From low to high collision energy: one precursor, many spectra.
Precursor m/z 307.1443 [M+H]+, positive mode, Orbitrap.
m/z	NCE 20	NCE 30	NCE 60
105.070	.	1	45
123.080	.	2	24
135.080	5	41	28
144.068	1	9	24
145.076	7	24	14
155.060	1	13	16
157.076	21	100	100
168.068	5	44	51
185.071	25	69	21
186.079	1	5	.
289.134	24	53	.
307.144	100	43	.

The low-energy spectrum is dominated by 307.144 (C19H19N2O2+), the high-energy spectrum by 157.076 (C10H9N2+).
{"fragments": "289.134 C19H17N2O+, 185.071 C11H9N2O+, 168.068 C11H8N2+, 157.076 C10H9N2+, 155.060 C10H7N2+, 145.076 C9H9N2+, 144.068 C9H8N2+, 135.080 C9H11O+", "formula": "C19H18N2O2", "smiles": "Cc1cc(C)cc(OCC(=O)Nc2cccc3cccnc23)c1"}
